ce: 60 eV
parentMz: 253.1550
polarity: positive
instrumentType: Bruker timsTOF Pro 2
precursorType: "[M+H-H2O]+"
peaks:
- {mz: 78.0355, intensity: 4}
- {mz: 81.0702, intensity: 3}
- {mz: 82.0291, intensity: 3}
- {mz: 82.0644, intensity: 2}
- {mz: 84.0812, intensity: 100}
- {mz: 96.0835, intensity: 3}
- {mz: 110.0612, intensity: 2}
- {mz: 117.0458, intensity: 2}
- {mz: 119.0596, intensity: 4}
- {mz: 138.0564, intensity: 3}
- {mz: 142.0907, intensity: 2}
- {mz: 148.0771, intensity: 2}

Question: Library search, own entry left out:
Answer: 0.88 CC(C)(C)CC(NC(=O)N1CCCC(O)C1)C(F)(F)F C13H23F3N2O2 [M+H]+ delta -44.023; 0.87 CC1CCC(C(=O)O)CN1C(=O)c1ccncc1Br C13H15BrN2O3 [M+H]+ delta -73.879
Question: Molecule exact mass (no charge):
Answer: 270.1580
Question: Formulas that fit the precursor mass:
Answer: C13H22N2O4 (+1.2 ppm), C11H24F2N2OS (+2.0 ppm), C16H21F3 (-4.6 ppm), C14H23FN2S (+6.3 ppm), C13H22F4O (-8.8 ppm); 12 CHNOPSFCl formulas within 10 ppm
Question: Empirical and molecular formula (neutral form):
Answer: C13H22N2O4
Question: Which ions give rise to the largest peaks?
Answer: 119.0596 C7H7N2+, 84.0812 C5H10N+, 78.0355 C5H4N+
Question: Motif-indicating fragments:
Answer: 84.0812 = tetrahydropyridinium (piperidine type)
Question: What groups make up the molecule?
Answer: amide; lactam; alcohol; methoxy; pyrrolidine
Question: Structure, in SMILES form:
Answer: COC1CC(CO)N(C(=O)CN2CCCCC2=O)C1
